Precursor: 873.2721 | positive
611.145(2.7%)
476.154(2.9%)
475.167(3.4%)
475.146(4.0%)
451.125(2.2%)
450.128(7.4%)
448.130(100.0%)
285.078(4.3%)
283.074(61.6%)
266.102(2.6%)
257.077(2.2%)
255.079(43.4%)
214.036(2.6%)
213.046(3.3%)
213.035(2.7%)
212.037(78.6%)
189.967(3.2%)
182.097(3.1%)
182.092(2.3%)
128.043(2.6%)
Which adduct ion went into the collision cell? [2M+Na]+
Q: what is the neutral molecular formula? C22H23N3O4S
Major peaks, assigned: 448.130 C22H23N3NaO4S+, 283.074 C12H15N2O4S+, 212.037 C9H10NO3S+
Which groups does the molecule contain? amide; sulfonamide; benzene ring
Proposed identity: 2-{1-[3-(dimethylsulfamoyl)phenyl]-N-methylformamido}-N-(naphthalen-1-yl)acetamide
Output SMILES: CN(CC(=O)Nc1cccc2ccccc12)C(=O)c1cccc(S(=O)(=O)N(C)C)c1
Instrument: Bruker timsTOF Pro 2
Energy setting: 60 eV
CCS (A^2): 275.7
